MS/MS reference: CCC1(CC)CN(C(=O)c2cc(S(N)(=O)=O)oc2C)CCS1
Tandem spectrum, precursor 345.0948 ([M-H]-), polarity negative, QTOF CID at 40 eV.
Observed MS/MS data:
[77.966,55] / [81.035,18] / [108.045,16] / [143.977,17] / [150.057,36] / [206.119,100] / [221.130,13] / [345.096,27]
CCS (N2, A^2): 186.3
